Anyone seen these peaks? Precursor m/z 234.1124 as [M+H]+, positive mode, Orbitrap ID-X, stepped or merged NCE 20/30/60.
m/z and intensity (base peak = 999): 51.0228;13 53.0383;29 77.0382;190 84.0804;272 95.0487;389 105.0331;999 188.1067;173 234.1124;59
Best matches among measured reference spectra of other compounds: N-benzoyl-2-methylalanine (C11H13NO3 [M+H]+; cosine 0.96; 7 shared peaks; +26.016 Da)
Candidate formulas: C13H15NO3 (-0.3 ppm), C6H15N7OS (-3.2 ppm), C8H16ClN5O (+3.4 ppm); 5 CHNOPSFCl formulas within 5 ppm
Proposed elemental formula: C13H15NO3
What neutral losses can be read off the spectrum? CH2O2 (formic acid (or H2O + CO)) to 188.1067
Notes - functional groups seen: carboxylic acid, amide, benzene ring, pyrrolidine
Putative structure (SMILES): CC1(C(=O)O)CCCN1C(=O)c1ccccc1
Give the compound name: 1-benzoyl-2-methylpyrrolidine-2-carboxylic acid
